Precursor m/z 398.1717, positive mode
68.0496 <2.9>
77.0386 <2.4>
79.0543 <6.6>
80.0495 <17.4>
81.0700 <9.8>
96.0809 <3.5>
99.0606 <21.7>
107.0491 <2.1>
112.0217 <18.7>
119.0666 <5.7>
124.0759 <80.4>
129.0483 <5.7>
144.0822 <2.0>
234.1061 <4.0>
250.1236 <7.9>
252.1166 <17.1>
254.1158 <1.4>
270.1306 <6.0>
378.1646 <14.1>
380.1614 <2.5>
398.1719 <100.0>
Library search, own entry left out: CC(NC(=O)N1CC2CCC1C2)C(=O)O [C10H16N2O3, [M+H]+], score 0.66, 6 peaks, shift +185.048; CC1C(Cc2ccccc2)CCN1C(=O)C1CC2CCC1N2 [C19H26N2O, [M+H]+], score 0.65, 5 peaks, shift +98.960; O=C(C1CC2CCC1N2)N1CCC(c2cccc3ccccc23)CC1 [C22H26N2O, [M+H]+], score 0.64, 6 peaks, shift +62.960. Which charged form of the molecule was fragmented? [M+H]+. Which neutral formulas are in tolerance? C14H23N9O3S (-0.1 ppm), C19H25F2N3O2S (+2.2 ppm), C24H25F2NS (-7.9 ppm); 110 CHNOPSFCl formulas within 10 ppm. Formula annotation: C19H25F2N3O2S. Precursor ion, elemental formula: C19H26F2N3O2S+. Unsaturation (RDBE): 8. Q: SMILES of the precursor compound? Cc1csc(CNC(=O)C2CC3CCC2N3C(=O)C2CCC(F)(F)CC2)n1. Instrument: Bruker timsTOF Pro 2. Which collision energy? stepped 20/40/60 eV. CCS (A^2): 189.2.
